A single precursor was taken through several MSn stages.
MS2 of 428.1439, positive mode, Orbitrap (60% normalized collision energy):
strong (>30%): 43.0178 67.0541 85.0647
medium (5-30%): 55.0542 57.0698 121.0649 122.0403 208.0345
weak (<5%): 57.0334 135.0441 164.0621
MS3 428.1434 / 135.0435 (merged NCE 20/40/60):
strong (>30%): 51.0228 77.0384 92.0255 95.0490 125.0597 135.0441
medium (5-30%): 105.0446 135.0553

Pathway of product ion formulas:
C22H23FN3O3S+, minus C14H16FN3OS gives C8H7O2+
What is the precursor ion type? [M+H]+
Elemental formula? C22H22FN3O3S
Structure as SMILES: COc1cccc(C(=O)CSc2nnc(-c3ccc(F)cc3)n2CC2CCCO2)c1
